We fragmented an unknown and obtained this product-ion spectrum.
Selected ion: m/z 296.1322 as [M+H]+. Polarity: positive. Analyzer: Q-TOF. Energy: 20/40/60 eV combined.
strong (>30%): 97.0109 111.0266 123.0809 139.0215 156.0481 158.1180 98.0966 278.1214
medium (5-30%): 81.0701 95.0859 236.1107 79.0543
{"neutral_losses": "H2O (water) to 278.1214", "formula": "C15H21NO3S", "smiles": "C1(CC(=O)O)(NC(=O)CCc2ccsc2)CCCCC1", "name": "2-{1-[3-(thiophen-3-yl)propanamido]cyclohexyl}acetic acid"}
